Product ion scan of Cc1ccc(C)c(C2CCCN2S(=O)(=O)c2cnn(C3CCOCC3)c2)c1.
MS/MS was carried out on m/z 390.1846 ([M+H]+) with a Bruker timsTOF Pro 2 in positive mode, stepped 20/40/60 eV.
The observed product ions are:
S (30-100%): m/z 390.186 [C20H28N3O3S+], 284.107, 159.117 [C12H15+], 200.050
M (5-30%): m/z 215.049, 130.992 [C3H3N2O2S+], 144.094 [C11H12+], 129.070 [C10H9+]
Collision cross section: 188.8
